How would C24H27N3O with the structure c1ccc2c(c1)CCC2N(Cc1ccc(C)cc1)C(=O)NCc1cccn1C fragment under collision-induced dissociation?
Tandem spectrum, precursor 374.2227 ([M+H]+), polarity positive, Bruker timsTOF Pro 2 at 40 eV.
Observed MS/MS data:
peak_mz   Rel. Int.
91.055    0.022
94.066    0.124
115.055   0.052
117.071   1.000
